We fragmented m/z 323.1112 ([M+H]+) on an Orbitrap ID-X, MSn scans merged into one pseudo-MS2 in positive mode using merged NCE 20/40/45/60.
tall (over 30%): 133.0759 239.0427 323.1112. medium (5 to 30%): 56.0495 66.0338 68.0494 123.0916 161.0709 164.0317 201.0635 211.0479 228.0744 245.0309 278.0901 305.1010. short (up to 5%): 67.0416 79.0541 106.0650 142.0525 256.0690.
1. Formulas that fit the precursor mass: C15H13F3N4O (-0.7 ppm), C20H18O2S (+3.6 ppm), C11H22Cl2F2N2O2 (+4.0 ppm); 33 CHNOPSFCl formulas within 5 ppm
2. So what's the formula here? C15H13F3N4O
3. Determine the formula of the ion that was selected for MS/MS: C15H14F3N4O+
4. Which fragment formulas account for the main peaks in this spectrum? 161.0709 C9H9N2O+, 133.0759 C8H9N2+, 123.0916 C7H11N2+
5. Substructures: pyridine, pyrimidine, trifluoromethyl
6. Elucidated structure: O=c1[nH]c(C2CC2)nc2c1CN(c1ccc(C(F)(F)F)cn1)C2
